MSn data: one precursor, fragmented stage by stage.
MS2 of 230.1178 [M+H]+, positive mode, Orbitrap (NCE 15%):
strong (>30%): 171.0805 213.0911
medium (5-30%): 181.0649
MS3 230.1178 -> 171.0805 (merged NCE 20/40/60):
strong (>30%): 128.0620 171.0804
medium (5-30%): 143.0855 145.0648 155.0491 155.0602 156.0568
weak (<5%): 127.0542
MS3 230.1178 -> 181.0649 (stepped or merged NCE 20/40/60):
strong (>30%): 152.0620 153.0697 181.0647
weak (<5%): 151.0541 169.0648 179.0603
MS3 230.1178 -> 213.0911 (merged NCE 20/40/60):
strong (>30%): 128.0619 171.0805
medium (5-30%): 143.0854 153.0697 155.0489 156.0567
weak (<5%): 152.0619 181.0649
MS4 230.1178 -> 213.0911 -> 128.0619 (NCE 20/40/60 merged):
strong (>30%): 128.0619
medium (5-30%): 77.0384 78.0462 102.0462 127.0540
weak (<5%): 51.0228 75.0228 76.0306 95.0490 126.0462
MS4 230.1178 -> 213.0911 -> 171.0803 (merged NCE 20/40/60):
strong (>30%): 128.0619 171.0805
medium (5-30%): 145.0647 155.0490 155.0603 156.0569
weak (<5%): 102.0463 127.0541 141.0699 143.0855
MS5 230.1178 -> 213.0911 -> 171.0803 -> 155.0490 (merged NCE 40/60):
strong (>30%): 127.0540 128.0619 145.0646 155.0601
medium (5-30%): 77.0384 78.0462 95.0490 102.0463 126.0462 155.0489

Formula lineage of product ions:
C14H16NO2+ -(C2H5NO)-> C12H11O+
C14H16NO2+ -(CH7NO)-> C13H9O+
C14H16NO2+ -(H3N)-> C14H13O2+ -(C4H5O2)-> C10H8+
C14H16NO2+ -(H3N)-> C14H13O2+ -(C2H2O)-> C12H11O+ -(CH4)-> C11H7O+
{"formula": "C14H15NO2", "smiles": "COC(=O)CC(N)c1cccc2ccccc12"}
